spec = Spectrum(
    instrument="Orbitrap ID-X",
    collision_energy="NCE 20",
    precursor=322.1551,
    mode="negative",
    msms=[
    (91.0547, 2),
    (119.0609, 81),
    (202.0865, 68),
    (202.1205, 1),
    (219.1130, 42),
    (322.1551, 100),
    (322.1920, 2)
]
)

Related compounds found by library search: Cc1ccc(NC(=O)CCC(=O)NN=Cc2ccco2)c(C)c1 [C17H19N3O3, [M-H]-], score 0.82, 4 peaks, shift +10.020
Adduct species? [M-H]-
Neutral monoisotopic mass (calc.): 323.1634
Candidate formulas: C14H21F4N3O (+0.9 ppm), C16H25ClF3N (-1.2 ppm), C9H19F2N9O2 (-1.9 ppm), C19H21N3O2 (-3.1 ppm); 14 CHNOPSFCl formulas within 5 ppm
So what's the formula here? C19H21N3O2
Write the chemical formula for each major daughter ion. 219.1130 C12H15N2O2-; 202.0865 C12H12NO2-; 119.0609 C7H7N2-
Can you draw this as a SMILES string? CC(C)C(NC(=O)c1ccccc1)C(=O)NN=Cc1ccccc1
